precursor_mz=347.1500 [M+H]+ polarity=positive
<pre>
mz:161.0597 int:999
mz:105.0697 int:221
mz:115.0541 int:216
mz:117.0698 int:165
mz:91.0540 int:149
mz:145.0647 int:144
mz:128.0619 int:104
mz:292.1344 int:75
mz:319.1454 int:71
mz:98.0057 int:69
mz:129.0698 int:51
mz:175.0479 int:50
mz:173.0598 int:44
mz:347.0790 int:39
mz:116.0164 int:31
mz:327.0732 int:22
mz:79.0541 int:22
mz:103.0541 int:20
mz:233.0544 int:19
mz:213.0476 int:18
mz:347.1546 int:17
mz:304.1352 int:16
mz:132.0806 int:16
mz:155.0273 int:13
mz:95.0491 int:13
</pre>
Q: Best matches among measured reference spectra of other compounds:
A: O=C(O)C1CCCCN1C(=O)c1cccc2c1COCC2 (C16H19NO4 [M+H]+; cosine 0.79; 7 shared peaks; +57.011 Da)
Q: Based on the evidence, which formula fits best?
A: C20H18N4O2
Q: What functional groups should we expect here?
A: benzene ring
Q: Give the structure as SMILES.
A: Cc1ccc2c(Cn3nnnc3CCc3ccccc3)cc(=O)oc2c1
Q: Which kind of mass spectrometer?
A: Orbitrap ID-X
Q: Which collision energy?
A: merged NCE 20/30/60
